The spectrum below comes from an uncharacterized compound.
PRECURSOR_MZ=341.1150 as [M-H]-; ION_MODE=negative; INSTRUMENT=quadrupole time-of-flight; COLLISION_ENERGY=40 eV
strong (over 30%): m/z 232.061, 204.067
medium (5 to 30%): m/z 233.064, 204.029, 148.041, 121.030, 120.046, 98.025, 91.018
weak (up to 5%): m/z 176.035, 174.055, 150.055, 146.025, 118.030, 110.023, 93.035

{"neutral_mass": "342.1216", "fragments": "232.061 C12H10NO4-; 204.067 C11H10NO3-; 148.041 C8H6NO2-; 146.025 C8H4NO2-; 121.030 C7H5O2-; 120.046 C7H6NO-; 98.025 C4H4NO2-; 91.018 C6H3O-", "formula": "C18H18N2O5", "rdbe": "11", "smiles": "O=C(NCc1ccc2c(c1)OCO2)C1CC(=O)N(Cc2ccco2)C1", "name": "N-[(1,3-dioxaindan-5-yl)methyl]-1-[(furan-2-yl)methyl]-5-oxopyrrolidine-3-carboxamide"}
